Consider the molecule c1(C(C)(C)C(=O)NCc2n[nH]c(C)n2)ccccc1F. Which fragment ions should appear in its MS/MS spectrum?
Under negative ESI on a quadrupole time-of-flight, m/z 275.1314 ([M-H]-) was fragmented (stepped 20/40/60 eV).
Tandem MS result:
145.0534 20
160.0770 100 C10H10NO-
255.1235 9 C14H15N4O-
